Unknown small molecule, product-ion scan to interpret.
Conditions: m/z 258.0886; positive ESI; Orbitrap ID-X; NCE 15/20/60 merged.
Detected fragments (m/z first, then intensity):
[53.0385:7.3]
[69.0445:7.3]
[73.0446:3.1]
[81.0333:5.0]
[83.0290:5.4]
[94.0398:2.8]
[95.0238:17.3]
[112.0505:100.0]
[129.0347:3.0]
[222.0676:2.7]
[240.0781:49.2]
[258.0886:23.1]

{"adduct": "[M+H]+", "precursor_ion": "C10H13FN3O4+", "fragments": "240.0781 C10H11FN3O3+, 112.0505 C4H6N3O+, 95.0238 C4H3N2O+, 83.0290 C5H4F+, 69.0445 C3H5N2+", "formula": "C10H12FN3O4", "rdbe": "6", "smiles": "Nc1ccn(C2C(F)=C(CO)C(O)C2O)c(=O)n1"}
